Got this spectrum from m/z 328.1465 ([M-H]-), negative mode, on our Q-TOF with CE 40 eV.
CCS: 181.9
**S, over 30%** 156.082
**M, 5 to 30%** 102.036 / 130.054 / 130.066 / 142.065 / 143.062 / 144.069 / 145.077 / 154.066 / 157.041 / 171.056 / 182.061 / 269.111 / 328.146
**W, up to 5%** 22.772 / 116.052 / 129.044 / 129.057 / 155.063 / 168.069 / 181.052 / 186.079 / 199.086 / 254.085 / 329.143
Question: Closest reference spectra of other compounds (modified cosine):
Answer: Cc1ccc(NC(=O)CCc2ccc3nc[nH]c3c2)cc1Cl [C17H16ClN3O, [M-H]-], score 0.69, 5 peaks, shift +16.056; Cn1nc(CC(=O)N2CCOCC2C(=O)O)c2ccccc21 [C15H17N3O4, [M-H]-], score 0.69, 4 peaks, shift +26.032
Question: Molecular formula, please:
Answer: C21H19N3O
Question: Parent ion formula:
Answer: C21H18N3O-
Question: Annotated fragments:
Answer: 171.056 C10H7N2O-, 156.082 C11H10N-, 143.062 C9H7N2-
Question: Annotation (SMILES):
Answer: c12ccccc1nc(CCC(=O)Nc1c(C)[nH]c3ccccc13)cc2
